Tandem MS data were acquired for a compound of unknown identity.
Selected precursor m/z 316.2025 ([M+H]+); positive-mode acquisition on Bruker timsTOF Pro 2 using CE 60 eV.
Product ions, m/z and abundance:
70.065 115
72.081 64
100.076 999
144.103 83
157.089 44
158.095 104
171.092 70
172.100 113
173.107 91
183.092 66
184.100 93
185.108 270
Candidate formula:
C18H25N3O2
Connectivity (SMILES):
Cc1nc2ccccc2c(NCC(O)CN2CCOCC2)c1C
